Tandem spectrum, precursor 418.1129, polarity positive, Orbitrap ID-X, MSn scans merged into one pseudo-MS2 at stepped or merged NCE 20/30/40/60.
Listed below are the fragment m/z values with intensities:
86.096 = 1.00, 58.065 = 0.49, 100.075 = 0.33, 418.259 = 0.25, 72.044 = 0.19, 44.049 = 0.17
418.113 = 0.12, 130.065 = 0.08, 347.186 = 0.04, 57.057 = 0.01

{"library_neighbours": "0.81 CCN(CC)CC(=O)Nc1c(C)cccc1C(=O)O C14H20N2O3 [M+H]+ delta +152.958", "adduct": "[M+Na]+", "candidate_formulas": "C16H26FNO5S2 (+0.1 ppm), C18H22ClN3O5 (-2.8 ppm), C10H24Cl2FN7O4 (-3.6 ppm), C11H28Cl2N5O4P (-4.9 ppm); 67 CHNOPSFCl formulas within 5 ppm", "formula": "C18H22ClN3O5", "fragments": "100.075 C5H10NO+, 72.044 C3H6NO+, 58.065 C3H8N+", "groups": "ester, methoxy, urea, benzene ring, indole, aryl chloride", "smiles": "COC(=O)CCC(NC(=O)NCCc1c[nH]c2ccc(Cl)cc12)C(=O)OC"}
